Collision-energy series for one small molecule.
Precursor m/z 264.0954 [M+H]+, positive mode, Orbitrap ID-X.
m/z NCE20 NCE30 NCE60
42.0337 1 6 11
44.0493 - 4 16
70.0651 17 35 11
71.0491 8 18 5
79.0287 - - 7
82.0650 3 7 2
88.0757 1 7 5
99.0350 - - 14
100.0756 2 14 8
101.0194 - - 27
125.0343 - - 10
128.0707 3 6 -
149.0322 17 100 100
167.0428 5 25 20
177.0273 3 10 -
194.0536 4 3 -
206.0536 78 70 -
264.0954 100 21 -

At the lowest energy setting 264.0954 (C10H13F3N3O2+) is the base peak; at the highest, 149.0322 (C5H4F3N2+) is.
Question: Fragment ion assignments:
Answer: 206.0536 C7H7F3N3O+, 149.0322 C5H4F3N2+, 100.0756 C5H10NO+, 99.0350 C4H4FN2+, 71.0491 C4H7O+, 70.0651 C4H8N+, 44.0493 C2H6N+, 42.0337 C2H4N+
Question: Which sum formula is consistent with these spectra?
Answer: C10H12F3N3O2
Question: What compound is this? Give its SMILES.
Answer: c1(C(F)(F)F)ccn(CC(=O)N2CC(CO)C2)n1
